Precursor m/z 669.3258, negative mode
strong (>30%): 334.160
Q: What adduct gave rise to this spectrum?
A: [2M-H]-
Q: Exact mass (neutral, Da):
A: 335.1667
Q: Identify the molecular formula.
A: C17H25N3O2S
Q: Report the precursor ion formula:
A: C34H49N6O4S2-
Q: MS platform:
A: Bruker timsTOF Pro 2
Q: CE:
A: 40 eV
Q: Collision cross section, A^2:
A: 246.6
